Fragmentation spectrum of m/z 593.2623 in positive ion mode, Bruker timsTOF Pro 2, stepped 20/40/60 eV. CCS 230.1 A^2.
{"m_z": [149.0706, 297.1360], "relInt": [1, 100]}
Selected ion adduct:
[2M+H]+
Top-ranked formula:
C16H16N4O2
Give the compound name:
N-(3-oxo-2,3-dihydro-1H-isoindol-5-yl)-5H,6H,7H,8H-imidazo[1,5-a]pyridine-7-carboxamide
2D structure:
n12cncc1CC(C(=O)Nc1ccc3c(c1)C(=O)NC3)CC2
